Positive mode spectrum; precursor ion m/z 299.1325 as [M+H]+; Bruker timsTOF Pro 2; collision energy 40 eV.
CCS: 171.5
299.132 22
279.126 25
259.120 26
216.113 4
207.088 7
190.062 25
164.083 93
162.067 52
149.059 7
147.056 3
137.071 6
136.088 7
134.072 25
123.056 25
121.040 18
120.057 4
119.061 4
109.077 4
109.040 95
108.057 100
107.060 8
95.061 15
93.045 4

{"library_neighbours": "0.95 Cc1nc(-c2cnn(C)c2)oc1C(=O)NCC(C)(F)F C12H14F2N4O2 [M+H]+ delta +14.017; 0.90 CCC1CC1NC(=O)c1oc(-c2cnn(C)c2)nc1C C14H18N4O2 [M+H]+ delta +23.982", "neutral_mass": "298.1241", "candidate_formulas": "C13H16F2N4O2 (+3.7 ppm), C8H17ClF2N8 (+6.5 ppm), C8H14F4N8 (-8.5 ppm); 32 CHNOPSFCl formulas within 10 ppm", "formula": "C13H16F2N4O2", "smiles": "CC(NC(=O)c1oc(-c2cnn(C)c2)nc1C)C(C)(F)F"}
